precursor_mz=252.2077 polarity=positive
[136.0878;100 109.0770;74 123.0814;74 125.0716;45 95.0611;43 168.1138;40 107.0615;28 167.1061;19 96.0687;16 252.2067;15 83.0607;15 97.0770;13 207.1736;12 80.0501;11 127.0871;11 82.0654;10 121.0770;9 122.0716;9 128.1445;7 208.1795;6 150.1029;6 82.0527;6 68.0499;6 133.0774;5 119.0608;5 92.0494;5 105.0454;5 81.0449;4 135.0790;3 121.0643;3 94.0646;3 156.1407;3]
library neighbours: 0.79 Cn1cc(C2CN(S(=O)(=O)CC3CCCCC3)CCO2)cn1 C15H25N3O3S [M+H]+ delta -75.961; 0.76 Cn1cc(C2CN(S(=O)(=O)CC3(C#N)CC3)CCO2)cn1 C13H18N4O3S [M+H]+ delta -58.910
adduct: [M+H]+
formula: C14H25N3O
smiles: Cn1cc(C2CN(CCC(C)(C)C)CCO2)cn1
instrument: Bruker timsTOF Pro 2
collision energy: 40 eV
ccs: 167.6
